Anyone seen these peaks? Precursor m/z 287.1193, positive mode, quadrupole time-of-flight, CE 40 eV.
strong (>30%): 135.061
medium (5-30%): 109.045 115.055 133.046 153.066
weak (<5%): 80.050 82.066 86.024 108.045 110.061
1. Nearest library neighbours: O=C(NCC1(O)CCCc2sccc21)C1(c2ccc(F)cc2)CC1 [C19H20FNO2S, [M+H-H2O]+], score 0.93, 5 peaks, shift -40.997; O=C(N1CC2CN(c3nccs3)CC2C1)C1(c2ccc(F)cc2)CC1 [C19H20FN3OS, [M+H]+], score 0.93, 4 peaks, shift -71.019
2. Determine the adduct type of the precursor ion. [M+H]+
3. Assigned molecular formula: C16H15FN2O2
4. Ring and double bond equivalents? 10
5. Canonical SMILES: O=C(NC1CCc2cc(F)ccc21)c1cc(C2CC2)no1
